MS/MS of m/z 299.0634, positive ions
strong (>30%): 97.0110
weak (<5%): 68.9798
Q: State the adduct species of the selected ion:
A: [M+H]+
Q: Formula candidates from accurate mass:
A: C10H13ClF6O (+0.7 ppm), C11H14N4O2S2 (+1.0 ppm), C11H9ClF2N6 (+5.4 ppm), C7H14ClF3N2O5 (+6.0 ppm), C8H16Cl2N6S (+9.1 ppm); 62 CHNOPSFCl formulas within 10 ppm
Q: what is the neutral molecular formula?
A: C11H14N4O2S2
Q: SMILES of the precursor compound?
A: O=S(=O)(NCc1cn(Cc2cccs2)nn1)C1CC1
Q: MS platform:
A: Bruker timsTOF Pro 2
Q: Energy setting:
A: 60 eV
Q: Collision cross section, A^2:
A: 167.4
